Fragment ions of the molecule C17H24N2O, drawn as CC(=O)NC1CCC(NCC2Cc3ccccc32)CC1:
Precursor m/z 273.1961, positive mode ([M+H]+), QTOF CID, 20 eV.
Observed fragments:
98.096 3
115.054 3
117.070 97
134.097 5
140.107 19
157.134 8
273.196 100
Collision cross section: 164.9
